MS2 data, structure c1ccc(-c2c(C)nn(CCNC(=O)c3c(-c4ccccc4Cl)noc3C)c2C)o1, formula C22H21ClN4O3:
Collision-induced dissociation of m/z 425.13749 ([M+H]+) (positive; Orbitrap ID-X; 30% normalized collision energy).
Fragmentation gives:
tall, above 30% of base peak | 263.05804
medium, 5-30% | 152.02605, 178.00540
short, below 5% | 163.08652, 425.13693
